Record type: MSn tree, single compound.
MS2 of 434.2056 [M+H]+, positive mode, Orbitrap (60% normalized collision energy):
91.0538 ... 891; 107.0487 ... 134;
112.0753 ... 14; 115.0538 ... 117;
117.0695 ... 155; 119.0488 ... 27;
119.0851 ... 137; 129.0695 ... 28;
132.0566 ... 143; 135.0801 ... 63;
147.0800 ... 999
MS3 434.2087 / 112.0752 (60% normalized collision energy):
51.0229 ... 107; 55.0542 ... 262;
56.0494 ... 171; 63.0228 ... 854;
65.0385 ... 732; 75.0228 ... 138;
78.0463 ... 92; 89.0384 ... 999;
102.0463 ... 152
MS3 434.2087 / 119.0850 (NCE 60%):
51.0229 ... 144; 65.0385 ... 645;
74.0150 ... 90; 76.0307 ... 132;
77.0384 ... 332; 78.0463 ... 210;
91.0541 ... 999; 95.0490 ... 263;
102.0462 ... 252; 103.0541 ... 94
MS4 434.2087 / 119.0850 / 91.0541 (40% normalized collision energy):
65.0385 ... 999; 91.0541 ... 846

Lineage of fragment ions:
C25H28N3O4+, minus C19H18N2O3 gives C6H10NO+
C25H28N3O4+, minus C16H17N3O4 gives C9H11+, minus C2H4 gives C7H7+
{"formula": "C25H27N3O4", "smiles": "COc1ccc(C2(C(=O)N3CCCC(c4noc(-c5cccc(OC)c5)n4)C3)CC2)cc1", "name": "3-[5-(3-METHOXYPHENYL)-1,2,4-OXADIAZOL-3-YL]-1-[1-(4-METHOXYPHENYL)CYCLOPROPANECARBONYL]PIPERIDINE"}
